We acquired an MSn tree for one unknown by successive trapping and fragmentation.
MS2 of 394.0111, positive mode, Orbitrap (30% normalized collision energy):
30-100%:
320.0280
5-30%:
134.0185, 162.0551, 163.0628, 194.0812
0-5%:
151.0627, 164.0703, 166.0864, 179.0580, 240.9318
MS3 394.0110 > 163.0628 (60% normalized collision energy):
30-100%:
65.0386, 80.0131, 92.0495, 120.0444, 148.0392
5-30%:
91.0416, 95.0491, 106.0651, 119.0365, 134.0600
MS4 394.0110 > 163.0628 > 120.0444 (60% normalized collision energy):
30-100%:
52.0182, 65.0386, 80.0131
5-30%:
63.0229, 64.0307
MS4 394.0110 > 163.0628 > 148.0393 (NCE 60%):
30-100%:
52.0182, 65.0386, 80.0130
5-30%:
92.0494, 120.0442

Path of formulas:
C17H17BrNO3S+ -(C8H8BrOS)-> C9H9NO2+ -(C2H3O)-> C7H6NO+
C17H17BrNO3S+ -(C8H8BrOS)-> C9H9NO2+ -(CH3)-> C8H6NO2+
Question: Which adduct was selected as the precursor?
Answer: [M+H]+
Question: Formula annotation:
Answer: C17H16BrNO3S
Question: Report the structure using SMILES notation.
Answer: COc1ccc(N2C(=O)CSC2c2cccc(Br)c2)c(OC)c1
